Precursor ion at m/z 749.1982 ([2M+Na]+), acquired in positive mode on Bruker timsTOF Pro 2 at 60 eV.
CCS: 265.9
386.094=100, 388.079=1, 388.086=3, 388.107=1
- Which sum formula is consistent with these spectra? C20H17N3O2S
